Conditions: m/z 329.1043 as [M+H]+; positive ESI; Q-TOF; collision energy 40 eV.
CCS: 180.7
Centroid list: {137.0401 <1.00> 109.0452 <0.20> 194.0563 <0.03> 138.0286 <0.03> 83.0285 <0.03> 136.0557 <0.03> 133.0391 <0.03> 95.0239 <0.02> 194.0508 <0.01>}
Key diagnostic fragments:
109.0452 = fluorobenzyl
Which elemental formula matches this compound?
C16H13FN4O3
Inferred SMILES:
Cc1cccc(C(=O)N2CC(n3cc(C#N)c(=O)[nH]c3=O)C2)c1F
Compound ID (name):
1-[1-(2-fluoro-3-methylbenzoyl)azetidin-3-yl]-2,4-dioxo-1,2,3,4-tetrahydropyrimidine-5-carbonitrile
